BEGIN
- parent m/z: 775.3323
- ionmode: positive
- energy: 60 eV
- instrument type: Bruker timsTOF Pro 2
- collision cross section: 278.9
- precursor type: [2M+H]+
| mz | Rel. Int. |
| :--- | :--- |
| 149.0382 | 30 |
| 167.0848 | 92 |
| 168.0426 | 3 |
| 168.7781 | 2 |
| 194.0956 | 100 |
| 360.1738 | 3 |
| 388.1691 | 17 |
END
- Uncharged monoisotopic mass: 387.1617
- Determine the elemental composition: C20H25N3O3S
- Exercise: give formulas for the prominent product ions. 388.1691 C20H26N3O3S+; 360.1738 C19H26N3O2S+; 194.0956 C6H16N3O2S+; 167.0848 C5H15N2O2S+; 149.0382 C4H9N2O2S+
- Degree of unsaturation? 10
- Structure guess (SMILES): CN(C)S(=O)(=O)N1CCN(C(=O)Cc2ccc(-c3ccccc3)cc2)CC1
- What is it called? 4-(2-{[1,1'-biphenyl]-4-yl}acetyl)-N,N-dimethylpiperazine-1-sulfonamide
